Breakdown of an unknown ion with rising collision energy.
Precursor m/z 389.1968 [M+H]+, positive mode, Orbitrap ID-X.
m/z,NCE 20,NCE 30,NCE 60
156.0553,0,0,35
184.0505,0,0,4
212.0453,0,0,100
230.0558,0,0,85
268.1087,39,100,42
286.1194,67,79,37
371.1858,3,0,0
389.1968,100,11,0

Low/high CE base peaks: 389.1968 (C23H25N4O2+) / 212.0453 (C11H6N3O2+).
FRAGMENTS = 268.1087 C15H14N3O2+, 212.0453 C11H6N3O2+, 156.0553 C9H6N3+
FORMULA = C23H24N4O2
NAME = N-ETHYL-5-(2-METHYLPROPYL)-4-OXO-N-PHENYL-4H,5H-PYRAZOLO[1,5-A]QUINOXALINE-2-CARBOXAMIDE
SMILES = CCN(C(=O)c1cc2c(=O)n(CC(C)C)c3ccccc3n2n1)c1ccccc1
